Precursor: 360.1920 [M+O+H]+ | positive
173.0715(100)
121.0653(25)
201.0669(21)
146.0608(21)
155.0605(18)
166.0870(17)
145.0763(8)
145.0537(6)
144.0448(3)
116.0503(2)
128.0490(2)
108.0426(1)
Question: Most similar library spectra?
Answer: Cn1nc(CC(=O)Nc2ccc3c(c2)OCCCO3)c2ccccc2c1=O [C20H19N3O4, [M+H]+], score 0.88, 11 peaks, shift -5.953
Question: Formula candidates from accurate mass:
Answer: C19H25N3O3 (+0.6 ppm), C12H31ClN5O2P (-1.7 ppm), C16H29ClF3NO (+2.4 ppm), C13H26N7O2P (+3.6 ppm); 39 CHNOPSFCl formulas within 10 ppm
Question: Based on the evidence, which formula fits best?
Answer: C19H25N3O3
Question: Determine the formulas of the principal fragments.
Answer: 201.0669 C11H9N2O2+; 173.0715 C10H9N2O+; 121.0653 C8H9O+
Question: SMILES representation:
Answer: CCC1CC(C(=O)Nc2ccnn2Cc2ccc(OC)cc2)CCO1
Question: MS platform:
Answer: Bruker timsTOF Pro 2
Question: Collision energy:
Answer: 40 eV
Question: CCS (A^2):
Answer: 194.7
